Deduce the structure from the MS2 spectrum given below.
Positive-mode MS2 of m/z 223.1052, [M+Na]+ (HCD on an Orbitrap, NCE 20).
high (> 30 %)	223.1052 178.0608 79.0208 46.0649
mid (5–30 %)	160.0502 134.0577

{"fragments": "134.0577 C6H9NNaO+, 46.0649 C2H8N+", "formula": "C9H16N2O3", "smiles": "C(=O)(N(C)C)N1CCC(C(=O)O)CC1"}
